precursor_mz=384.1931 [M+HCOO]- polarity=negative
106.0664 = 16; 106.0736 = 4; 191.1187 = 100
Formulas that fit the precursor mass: C20H25N3O2 (+0.6 ppm), C14H31Cl2N5 (-2.2 ppm), C15H26ClN7 (+3.2 ppm), C10H26FN9OS (-4.7 ppm); 28 CHNOPSFCl formulas within 10 ppm
Best-fit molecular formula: C20H25N3O2
Elemental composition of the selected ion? C21H26N3O4-
Identify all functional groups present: amide; aniline nitrogen; benzene ring
Structural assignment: CC(=O)Nc1ccc(CNc2ccc(C(=O)NC(C)C)c(C)c2)cc1
Instrument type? Bruker timsTOF Pro 2
Which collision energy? 40 eV
Collision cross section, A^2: 191.1
